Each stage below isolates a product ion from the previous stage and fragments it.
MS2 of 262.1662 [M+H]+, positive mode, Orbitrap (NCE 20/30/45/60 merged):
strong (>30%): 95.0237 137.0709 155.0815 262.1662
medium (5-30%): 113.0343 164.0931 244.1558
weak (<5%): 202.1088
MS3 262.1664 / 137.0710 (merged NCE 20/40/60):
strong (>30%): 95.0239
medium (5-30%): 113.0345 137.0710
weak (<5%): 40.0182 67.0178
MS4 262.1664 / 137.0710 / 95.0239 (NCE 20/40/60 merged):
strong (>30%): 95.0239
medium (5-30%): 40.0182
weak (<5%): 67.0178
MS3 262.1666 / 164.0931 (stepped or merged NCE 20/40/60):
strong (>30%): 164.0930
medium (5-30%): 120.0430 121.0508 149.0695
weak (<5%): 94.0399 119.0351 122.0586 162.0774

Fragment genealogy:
C13H20N5O+, minus C6H11N3 gives C7H9N2O+, minus C3H6 gives C4H3N2O+
C13H20N5O+, minus C6H10O gives C7H10N5+
What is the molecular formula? C13H19N5O. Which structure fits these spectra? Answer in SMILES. n1c(C(=O)Nc2cn(C)nc2CC)ccn1C(C)C.
